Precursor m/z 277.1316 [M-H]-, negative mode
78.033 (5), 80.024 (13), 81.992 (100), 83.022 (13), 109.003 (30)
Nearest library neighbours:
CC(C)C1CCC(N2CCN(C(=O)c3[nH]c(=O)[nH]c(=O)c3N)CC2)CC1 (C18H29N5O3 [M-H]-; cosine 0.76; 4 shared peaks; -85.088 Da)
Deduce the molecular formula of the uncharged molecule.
C13H18N4O3
What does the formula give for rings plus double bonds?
7
Annotation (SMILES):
Nc1c(C(=O)N2CC3CCCCC3C2)[nH]c(=O)[nH]c1=O
Which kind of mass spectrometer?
Bruker timsTOF Pro 2
Collision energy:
60 eV
Collision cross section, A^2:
169.9
